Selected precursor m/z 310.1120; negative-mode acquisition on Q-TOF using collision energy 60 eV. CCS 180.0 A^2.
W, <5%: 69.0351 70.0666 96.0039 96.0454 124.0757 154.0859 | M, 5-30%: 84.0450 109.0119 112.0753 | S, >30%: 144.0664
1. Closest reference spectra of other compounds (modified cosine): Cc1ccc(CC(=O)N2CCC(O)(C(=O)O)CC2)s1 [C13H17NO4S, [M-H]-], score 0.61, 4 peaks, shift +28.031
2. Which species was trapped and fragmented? [M-H]-
3. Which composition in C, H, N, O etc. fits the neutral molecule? C15H21NO4S
4. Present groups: carboxylic acid, amide, thiophene
5. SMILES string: Cc1ccc(CCCC(=O)NC2(C(=O)O)CCOCC2)s1
